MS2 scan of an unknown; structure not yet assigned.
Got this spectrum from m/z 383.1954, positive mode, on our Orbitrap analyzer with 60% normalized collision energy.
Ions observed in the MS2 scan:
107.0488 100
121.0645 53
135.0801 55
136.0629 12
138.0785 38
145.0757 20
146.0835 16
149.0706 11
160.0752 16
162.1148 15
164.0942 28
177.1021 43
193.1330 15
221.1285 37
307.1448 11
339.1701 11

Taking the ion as [M+H]+, the neutral mass is 383.1954 - 1.0073 = 382.1881 Da.
Within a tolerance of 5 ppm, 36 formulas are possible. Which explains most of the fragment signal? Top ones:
C16H27N6O3P -0.3 ppm, 100%
C17H27ClN6O2 -0.7 ppm, 100%
C15H23FN8O3 +1.1 ppm, 100%
C22H26N2O4 -3.0 ppm, 100%
Result: C22H26N2O4 (-3.0 ppm, RDBE 11). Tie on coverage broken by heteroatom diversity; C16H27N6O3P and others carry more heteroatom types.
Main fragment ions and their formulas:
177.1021 C10H13N2O+, loss of C12H14O3
138.0785 C7H10N2O+, loss of C15H17O3
135.0801 C9H11O+, loss of C13H16N2O3
121.0645 C8H9O+, loss of C14H18N2O3
107.0488 C7H7O+, loss of C15H20N2O3; hydroxybenzyl
Explained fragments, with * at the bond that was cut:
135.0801 *Cc1ccc(OCC)cc1
121.0645 *c1ccc(OCC)cc1
Taken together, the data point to CCOc1ccc(CC(=O)Nc2ccc(N3CCCCC3=O)c(OC)c2)cc1 (C22H26N2O4).
